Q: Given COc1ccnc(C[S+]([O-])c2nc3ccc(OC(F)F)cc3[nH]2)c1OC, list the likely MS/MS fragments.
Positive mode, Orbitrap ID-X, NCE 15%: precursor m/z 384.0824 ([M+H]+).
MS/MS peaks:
{138.0549, 18} [C7H8NO2+] / {153.0782, 42} [C8H11NO2+] / {168.0655, 3} /
{170.0812, 2} / {200.0374, 100} [C8H10NO3S+] / {384.0822, 3} [C16H16F2N3O4S+]
